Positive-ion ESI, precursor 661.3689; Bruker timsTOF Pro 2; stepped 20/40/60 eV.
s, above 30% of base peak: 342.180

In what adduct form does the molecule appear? [2M+Na]+. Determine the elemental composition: C17H25N3O3. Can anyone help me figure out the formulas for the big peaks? 342.180 C17H25N3NaO3+. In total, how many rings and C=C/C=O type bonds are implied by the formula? 7.
